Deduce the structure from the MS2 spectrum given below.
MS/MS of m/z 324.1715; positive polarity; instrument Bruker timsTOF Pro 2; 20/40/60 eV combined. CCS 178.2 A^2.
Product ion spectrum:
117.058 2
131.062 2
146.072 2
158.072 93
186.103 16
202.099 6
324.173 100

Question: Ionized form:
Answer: [M+H]+
Question: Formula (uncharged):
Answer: C19H21N3O2
Question: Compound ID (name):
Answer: 1-(3,5-dimethylphenoxy)-3-[5-(pyridin-4-yl)-1H-pyrazol-1-yl]propan-2-ol
Question: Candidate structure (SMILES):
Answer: Cc1cc(C)cc(OCC(O)Cn2nccc2-c2ccncc2)c1
